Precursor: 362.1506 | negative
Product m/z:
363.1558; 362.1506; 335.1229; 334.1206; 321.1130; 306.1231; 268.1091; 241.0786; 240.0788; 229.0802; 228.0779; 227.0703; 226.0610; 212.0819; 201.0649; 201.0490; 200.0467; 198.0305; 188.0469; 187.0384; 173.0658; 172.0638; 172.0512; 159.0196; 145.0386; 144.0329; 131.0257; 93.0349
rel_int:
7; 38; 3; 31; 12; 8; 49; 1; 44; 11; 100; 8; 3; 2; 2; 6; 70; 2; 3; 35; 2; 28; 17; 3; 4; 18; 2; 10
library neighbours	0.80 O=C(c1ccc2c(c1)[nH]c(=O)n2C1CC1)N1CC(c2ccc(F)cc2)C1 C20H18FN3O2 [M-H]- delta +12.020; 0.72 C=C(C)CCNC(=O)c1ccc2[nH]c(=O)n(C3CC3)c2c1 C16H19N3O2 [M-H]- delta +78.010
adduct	[M-H]-
formula	C21H21N3O3
fragments	268.1091 C15H14N3O2-, 228.0779 C12H10N3O2-, 200.0467 C10H6N3O2-
smiles	O=C(c1ccc2c(c1)[nH]c(=O)n2C1CC1)N1CC(COc2ccccc2)C1
instrument	Bruker timsTOF Pro 2
collision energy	40 eV
ccs	203.1
